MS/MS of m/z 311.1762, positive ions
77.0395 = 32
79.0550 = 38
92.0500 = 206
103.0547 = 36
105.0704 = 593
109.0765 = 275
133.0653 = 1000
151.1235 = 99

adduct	[M+H]+
candidate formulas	C10H24FN6O2P (+2.2 ppm), C19H22N2O2 (+2.6 ppm), C16H26ClF3 (+4.5 ppm); 25 CHNOPSFCl formulas within 10 ppm
formula	C19H22N2O2
fragments	133.0653 C9H9O+, 109.0765 C6H9N2+, 105.0704 C8H9+
diagnostic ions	77.0395 = phenyl
rdbe	10
groups	amide; benzene ring; pyridine
smiles	CC(C)N(Cc1ccccn1)C(=O)C1CCc2ccccc2O1
instrument	Bruker timsTOF Pro 2
collision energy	40 eV
ccs	170.2
